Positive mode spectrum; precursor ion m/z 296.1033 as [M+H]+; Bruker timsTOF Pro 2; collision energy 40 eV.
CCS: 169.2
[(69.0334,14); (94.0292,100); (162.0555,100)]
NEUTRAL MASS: 295.0957
FORMULA: C16H13N3O3
FRAGMENTS: 162.0555 C9H8NO2+, 94.0292 C5H4NO+, 69.0334 C4H5O+
SMILES: Cc1ccn(Cc2nc(-c3ccco3)oc2C)c(=O)c1C#N
